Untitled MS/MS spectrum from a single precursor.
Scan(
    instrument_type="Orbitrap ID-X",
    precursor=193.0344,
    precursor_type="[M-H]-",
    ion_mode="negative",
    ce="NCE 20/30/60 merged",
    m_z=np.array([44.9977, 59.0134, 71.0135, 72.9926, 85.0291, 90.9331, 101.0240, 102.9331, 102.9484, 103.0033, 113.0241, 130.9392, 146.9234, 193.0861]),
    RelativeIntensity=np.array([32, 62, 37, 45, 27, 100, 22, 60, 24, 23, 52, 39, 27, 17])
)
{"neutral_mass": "194.0427", "precursor_ion": "C6H9O7-", "fragments": "113.0241 C5H5O3-, 72.9926 C2HO3-, 59.0134 C2H3O2-", "diagnostic_ions": "59.0134 = acetate or sugar cross-ring ion", "formula": "C6H10O7", "rdbe": "2", "class": "Organooxygen compounds / Carbohydrates and carbohydrate conjugates", "np_class": "Carbohydrates > Saccharides > Monosaccharides", "groups": "carboxylic acid; aldehyde; alcohol", "name": "(2S,3S,4S,5S)-2,3,4,5-tetrahydroxy-6-oxohexanoic acid", "smiles": "O=CC(O)C(O)C(O)C(O)C(=O)O", "reported_from": "Homo sapiens"}
